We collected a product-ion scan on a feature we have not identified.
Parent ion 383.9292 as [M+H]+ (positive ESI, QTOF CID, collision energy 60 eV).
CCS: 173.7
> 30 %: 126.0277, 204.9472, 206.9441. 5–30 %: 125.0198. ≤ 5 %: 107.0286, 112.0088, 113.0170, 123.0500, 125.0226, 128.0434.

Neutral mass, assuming [M+H]+: 383.9292 - 1.0073 = 382.9219 Da.
The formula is C10H8BrF2N3O2S2 (+2.6 ppm, RDBE 7).
Taking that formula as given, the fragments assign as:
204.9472 C7H4BrF2+, loss of C3H5N3O2S2
126.0277 C7H4F2+, loss of C3H5BrN3O2S2
125.0198 C7H3F2+, loss of C3H6BrN3O2S2
The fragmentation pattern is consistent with NS(=O)(=O)c1cnc(NCc2cc(F)c(F)cc2Br)s1, formula C10H8BrF2N3O2S2.
